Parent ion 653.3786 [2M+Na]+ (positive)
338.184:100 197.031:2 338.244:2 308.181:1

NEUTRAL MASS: 315.1947
FORMULA: C18H25N3O2
FRAGMENTS: 338.184 C18H25N3NaO2+
SMILES: CC(CC1CCCCC1)NC(=O)c1cccc2[nH]c(CO)nc12
INSTRUMENT: Bruker timsTOF Pro 2
COLLISION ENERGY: 20/40/60 eV combined
CCS: 255.8
